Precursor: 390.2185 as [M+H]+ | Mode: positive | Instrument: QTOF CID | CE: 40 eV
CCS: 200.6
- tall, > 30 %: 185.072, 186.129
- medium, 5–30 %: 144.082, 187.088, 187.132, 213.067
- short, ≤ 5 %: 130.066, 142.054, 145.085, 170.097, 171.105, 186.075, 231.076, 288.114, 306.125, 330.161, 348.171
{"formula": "C24H27N3O2", "smiles": "Cc1cc(=O)c(C(=O)Nc2c(C(C)C)cccc2C(C)C)nn1-c1ccccc1"}
